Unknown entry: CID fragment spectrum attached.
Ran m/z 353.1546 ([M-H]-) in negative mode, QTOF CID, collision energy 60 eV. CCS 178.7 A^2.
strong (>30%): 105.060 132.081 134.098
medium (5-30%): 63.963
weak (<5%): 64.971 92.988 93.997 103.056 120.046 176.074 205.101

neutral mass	354.1613
precursor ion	C17H25N2O4S-
fragments	205.101 C8H17N2O2S-, 176.074 C7H14NO2S-, 134.098 C9H12N-, 132.081 C9H10N-, 105.060 C7H7N-, 64.971 HO2S-, 63.963 O2S-
formula	C17H26N2O4S
rdbe	6
groups	carboxylic acid; aniline nitrogen; sulfonamide; benzene ring; piperidine
smiles	CCC1CCN(S(=O)(=O)N(C)c2cccc(CCC(=O)O)c2)CC1
name	3-(3-{[(4-ethylpiperidin-1-yl)sulfonyl](methyl)amino}phenyl)propanoic acid
